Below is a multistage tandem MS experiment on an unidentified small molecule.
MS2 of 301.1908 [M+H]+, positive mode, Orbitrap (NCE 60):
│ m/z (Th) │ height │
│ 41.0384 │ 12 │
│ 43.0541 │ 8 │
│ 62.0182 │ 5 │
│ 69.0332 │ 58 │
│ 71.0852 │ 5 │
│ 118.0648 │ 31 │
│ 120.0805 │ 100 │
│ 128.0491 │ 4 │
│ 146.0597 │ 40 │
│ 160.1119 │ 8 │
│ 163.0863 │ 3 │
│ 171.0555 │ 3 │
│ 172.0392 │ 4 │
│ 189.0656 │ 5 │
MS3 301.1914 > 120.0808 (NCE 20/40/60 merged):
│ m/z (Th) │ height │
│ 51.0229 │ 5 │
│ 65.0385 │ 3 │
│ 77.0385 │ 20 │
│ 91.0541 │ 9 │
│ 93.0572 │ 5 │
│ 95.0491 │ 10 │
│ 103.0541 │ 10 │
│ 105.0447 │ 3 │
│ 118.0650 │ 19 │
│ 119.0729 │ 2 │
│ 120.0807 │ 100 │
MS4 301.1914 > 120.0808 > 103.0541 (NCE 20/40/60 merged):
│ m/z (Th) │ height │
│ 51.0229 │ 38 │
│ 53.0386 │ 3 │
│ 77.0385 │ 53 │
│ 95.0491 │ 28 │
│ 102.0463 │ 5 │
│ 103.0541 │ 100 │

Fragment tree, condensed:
C18H25N2O2+ -(C10H15NO2)-> C8H10N+ -(H3N)-> C8H7+
{"formula": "C18H24N2O2", "smiles": "CC(C)CCNC(=O)c1cccc2c1CCN2C(=O)C1CC1", "name": "1-CYCLOPROPANECARBONYL-N-(3-METHYLBUTYL)-2,3-DIHYDRO-1H-INDOLE-4-CARBOXAMIDE"}
